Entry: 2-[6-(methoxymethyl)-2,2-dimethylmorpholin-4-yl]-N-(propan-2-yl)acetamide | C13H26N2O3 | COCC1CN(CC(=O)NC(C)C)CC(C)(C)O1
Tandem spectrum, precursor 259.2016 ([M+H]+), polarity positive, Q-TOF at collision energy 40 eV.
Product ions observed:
68.0501 / 6% (C4H6N+) | 70.0657 / 4% (C4H8N+) | 71.0499 / 5% (C4H7O+) | 72.0815 / 21% (C4H10N+) | 82.0662 / 3% (C5H8N+) | 83.0738 / 3% (C5H9N+) | 84.0814 / 31% (C5H10N+) | 96.0450 / 4% (C5H6NO+) | 96.0813 / 7% (C6H10N+) | 98.0970 / 100% (C6H12N+) | 100.0763 / 7% (C5H10NO+) | 108.0812 / 4% (C7H10N+) | 113.0721 / 8% (C5H9N2O+) | 114.0916 / 4% (C6H12NO+) | 122.0970 / 6% (C8H12N+) | 127.0993 / 3% (C7H13NO+) | 129.1018 / 8% (C6H13N2O+) | 140.1073 / 5% (C8H14NO+) | 155.1182 / 6% (C8H15N2O+) | 172.1336 / 36% (C9H18NO2+)
